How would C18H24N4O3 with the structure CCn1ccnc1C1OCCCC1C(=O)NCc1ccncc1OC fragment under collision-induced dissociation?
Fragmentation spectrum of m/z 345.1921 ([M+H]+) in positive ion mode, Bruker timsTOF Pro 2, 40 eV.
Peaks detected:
m/z: 92.0501 109.0772 111.0452 121.0771 123.0567 133.0769 135.0926 153.1032 161.1081 163.0874 163.1237 179.0822 179.1187 181.1341 189.1029 207.1136
rel. int.: 3 3 6 4 8 3 12 3 6 4 16 10 4 100 6 70
ion: [C6H6N+] [C6H9N2+] [C6H7O2+] [C7H9N2+] [C6H7N2O+] [C8H9N2+] [C8H11N2+] [C8H13N2O+] [C10H13N2+] [C9H11N2O+] [C10H15N2+] [C9H11N2O2+] [C10H15N2O+] [C10H17N2O+] [C11H13N2O+] [C11H15N2O2+]
